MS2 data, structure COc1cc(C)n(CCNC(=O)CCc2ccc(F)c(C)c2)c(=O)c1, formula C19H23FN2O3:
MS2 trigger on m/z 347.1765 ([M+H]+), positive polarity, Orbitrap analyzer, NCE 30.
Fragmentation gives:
208.1134, 1.00 <C12H15FNO+>
166.0865, 0.22 <C9H12NO2+>
140.0707, 0.15 <C7H10NO2+>
183.1131, 0.06 <C9H15N2O2+>
123.0607, 0.03 <C8H8F+>
